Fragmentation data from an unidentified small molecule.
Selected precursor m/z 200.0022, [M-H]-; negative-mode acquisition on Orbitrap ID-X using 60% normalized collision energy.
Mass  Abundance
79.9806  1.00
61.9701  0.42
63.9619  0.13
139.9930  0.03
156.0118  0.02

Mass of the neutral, [M-H]- basis: 200.0022 + 1.0073 = 201.0095 Da
There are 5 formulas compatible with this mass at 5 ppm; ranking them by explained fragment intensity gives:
C7H7NO4S -0.5 ppm, 98%
C5H9F2NOS2 +0.6 ppm, 27%
C10H4ClN3 +0.5 ppm, 0%
C5HF2N5O2 -1.8 ppm, 0%
C6H5FN3O2P -4.3 ppm, 0%
Under C7H7NO4S, m/z 79.9806 reads as H2NO2S-; under C5H9F2NOS2 it has no valid formula.
Selected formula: C7H7NO4S (error -0.5 ppm, RDBE 5).
Fragment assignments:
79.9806 H2NO2S-, loss of C7H4O2
63.9619 O2S-, loss of C7H6NO2
61.9701 NOS-, loss of C7H6O3
It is 4-Sulfamoylbenzoic acid, C7H7NO4S; SMILES string NS(=O)(=O)c1ccc(C(=O)O)cc1.
Superclass/class: Benzenesulfonamides
